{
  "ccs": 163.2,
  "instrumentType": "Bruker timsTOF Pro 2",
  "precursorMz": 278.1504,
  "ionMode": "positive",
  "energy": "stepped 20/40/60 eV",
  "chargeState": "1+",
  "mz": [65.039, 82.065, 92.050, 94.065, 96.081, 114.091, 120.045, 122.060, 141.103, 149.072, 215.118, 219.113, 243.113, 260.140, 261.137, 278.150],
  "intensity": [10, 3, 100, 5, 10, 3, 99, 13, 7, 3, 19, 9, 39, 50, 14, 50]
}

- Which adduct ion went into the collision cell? [M+H]+
- Which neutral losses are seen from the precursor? H2O (water) to 260.140
- Provide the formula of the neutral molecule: C14H19N3O3
- Which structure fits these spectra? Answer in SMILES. Cc1cncc(C(=O)N2CCCC(O)(CC(N)=O)C2)c1
